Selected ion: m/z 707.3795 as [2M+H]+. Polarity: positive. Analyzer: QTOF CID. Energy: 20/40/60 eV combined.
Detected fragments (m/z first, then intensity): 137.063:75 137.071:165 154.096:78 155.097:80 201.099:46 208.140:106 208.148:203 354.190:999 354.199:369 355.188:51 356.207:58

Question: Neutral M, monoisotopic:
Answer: 353.1852
Question: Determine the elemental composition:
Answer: C19H23N5O2
Question: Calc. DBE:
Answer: 11
Question: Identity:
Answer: N-(2-{5-[5-(propan-2-yl)-1H-pyrazol-3-yl]-1,2,4-oxadiazol-3-yl}butan-2-yl)benzamide
Question: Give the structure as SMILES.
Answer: c1cccc(C(=O)NC(C)(CC)c2noc(-c3cc(C(C)C)[nH]n3)n2)c1
